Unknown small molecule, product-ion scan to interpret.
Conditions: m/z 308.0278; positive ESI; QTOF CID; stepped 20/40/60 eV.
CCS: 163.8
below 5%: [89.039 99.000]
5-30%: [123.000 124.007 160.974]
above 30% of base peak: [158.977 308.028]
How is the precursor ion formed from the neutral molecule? [M+H]+. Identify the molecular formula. C12H15Cl2NO2S. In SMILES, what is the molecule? O=S1(=O)CCCN(Cc2cc(Cl)ccc2Cl)CC1.
